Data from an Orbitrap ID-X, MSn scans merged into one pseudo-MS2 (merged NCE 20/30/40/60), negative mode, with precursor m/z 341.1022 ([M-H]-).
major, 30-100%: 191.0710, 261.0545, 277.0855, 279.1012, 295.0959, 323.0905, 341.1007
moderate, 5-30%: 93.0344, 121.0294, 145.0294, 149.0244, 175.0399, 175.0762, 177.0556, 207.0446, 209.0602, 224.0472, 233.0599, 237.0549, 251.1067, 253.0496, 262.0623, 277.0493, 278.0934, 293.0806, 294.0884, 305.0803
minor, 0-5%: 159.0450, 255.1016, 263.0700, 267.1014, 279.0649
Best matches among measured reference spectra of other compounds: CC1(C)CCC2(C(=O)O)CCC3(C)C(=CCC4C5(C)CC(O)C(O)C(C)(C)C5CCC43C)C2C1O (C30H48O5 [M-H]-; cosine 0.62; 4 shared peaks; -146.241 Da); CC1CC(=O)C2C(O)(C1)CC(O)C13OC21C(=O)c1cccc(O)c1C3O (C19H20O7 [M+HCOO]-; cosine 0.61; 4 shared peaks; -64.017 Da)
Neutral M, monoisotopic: 342.1103
Possible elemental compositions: C15H22F4S2 (-1.3 ppm), C16H10N10 (+1.4 ppm), C19H18O6 (-2.5 ppm); 41 CHNOPSFCl formulas within 5 ppm
Assigned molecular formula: C19H18O6
Which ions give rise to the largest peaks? 323.0905 C19H15O5-; 295.0959 C18H15O4-; 279.1012 C18H15O3-; 277.0855 C18H13O3-; 261.0545 C17H9O3-; 191.0710 C11H11O3-; 175.0762 C11H11O2-; 175.0399 C10H7O3-
How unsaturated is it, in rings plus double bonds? 11
Output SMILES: CC1CC(=O)C2=C(C1)C1OC1C1(O)C2C(=O)c2cccc(O)c2C1O
Source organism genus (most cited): Streptomyces
